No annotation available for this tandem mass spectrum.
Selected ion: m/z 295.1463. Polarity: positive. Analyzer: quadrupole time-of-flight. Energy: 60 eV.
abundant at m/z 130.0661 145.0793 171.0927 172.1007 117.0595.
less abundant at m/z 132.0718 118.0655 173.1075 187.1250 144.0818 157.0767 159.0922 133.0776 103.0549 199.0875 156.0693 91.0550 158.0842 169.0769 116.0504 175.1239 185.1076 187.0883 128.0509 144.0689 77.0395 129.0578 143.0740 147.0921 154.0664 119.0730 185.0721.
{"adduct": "[M+H]+", "formula": "C15H19FN2O3", "smiles": "COCC(=O)N1CCc2c(NC(=O)C(C)(C)F)cccc21"}
